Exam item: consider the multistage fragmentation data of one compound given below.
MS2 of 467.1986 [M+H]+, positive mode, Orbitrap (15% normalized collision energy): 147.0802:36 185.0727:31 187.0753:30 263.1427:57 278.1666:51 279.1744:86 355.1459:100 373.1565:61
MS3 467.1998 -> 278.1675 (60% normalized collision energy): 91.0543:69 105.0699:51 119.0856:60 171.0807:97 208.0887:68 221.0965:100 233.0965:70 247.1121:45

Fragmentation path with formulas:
C25H33ClFO5+ -(C8H10ClO3)-> C17H23FO2+
Formula	C25H32ClFO5
Smiles	CCC(=O)OC1(C(=O)CCl)C(C)CC2C3CCC4=CC(=O)C=CC4(C)C3(F)C(O)CC21C
Name	Clobetasol propionate
